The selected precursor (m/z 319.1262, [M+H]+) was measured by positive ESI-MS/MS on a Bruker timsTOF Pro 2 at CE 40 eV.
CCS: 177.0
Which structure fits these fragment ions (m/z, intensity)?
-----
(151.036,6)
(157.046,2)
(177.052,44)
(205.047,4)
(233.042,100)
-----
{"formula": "C17H16F2N2O2", "smiles": "NC1CCN(C(=O)c2ccc(Oc3ccc(F)cc3F)cc2)C1", "name": "(3R)-1-[4-(2,4-difluorophenoxy)benzoyl]pyrrolidin-3-amine"}
